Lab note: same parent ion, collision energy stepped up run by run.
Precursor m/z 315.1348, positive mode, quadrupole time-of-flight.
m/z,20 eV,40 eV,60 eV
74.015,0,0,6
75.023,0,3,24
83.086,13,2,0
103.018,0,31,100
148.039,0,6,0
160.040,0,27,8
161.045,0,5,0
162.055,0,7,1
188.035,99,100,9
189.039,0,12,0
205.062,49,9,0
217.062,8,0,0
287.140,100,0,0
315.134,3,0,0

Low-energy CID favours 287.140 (C16H19N2O3+), whereas high-energy CID favours 103.018 (C7H3O+).
Adduct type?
[M+H-H2O]+
Provide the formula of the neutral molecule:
C17H20N2O5
Proposed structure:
O=C(O)C(CC)(CC)CNC(=O)c1ccc2c(c1)C(=O)N(C)C2=O
Name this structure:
2-ethyl-2-{[(2-methyl-1,3-dioxo-2,3-dihydro-1H-isoindol-5-yl)formamido]methyl}butanoic acid
